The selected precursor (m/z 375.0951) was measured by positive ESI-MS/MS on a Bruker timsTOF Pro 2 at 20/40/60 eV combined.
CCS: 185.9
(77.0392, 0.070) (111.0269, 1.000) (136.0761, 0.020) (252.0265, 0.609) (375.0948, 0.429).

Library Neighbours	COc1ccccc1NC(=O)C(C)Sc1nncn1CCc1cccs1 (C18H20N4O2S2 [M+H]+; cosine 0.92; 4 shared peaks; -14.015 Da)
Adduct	[M+H]+
Candidate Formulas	C17H18N4O2S2 (+1.9 ppm), C14H16F2N4O4S (+4.8 ppm), C13H21ClF6OS (-7.4 ppm); 154 CHNOPSFCl formulas within 10 ppm
Formula	C17H18N4O2S2
Fragments	252.0265 C10H10N3OS2+, 111.0269 C6H7S+, 77.0392 C6H5+
Smiles	S(CC(=O)Nc1cccc(OC)c1)c1nncn1CCc1cccs1
